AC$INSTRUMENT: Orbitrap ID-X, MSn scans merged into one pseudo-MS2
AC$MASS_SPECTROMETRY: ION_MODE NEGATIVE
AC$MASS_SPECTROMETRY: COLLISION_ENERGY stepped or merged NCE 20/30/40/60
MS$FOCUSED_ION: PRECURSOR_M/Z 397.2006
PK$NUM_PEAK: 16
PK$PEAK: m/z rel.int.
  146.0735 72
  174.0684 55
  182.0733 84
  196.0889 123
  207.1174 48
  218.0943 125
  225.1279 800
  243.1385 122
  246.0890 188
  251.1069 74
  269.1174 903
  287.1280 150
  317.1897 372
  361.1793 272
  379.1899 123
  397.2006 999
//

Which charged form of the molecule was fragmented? [M-H]-. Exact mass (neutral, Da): 398.2093. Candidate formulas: C14H32Cl2N8O (+0.7 ppm), C20H26N6O3 (+3.1 ppm), C24H30O5 (-3.6 ppm); 39 CHNOPSFCl formulas within 5 ppm. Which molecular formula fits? C24H30O5. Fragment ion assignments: 379.1899 C24H27O4-, 361.1793 C24H25O3-, 317.1897 C23H25O-, 287.1280 C17H19O4-, 269.1174 C17H17O3-, 246.0890 C14H14O4-, 225.1279 C16H17O-, 218.0943 C13H14O3-. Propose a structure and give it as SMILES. CC#CCC(C)C(O)C=CC1C(O)CC2Oc3c(CCCC(=O)O)cccc3C21. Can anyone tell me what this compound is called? beraprost.
